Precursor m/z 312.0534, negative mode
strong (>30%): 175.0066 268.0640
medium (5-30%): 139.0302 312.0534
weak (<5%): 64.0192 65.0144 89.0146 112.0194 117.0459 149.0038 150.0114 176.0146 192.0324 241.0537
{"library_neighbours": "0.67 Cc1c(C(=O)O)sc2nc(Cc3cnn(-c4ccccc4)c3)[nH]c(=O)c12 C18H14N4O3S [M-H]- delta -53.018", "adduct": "[M-H]-", "neutral_mass": "313.0618", "formula": "C16H12ClN3O2", "precursor_ion": "C16H11ClN3O2-", "fragments": "268.0640 C15H11ClN3-, 175.0066 C9H4ClN2-, 139.0302 C9H3N2-", "class": "Organoheterocyclic compounds > Azoles > Pyrazoles", "smiles": "Nc1c(-c2ccc(Cl)cc2)cnn1-c1ccc(C(=O)O)cc1", "instrument": "Orbitrap ID-X, MSn scans merged into one pseudo-MS2", "collision_energy": "NCE 20/30/40/60 merged"}
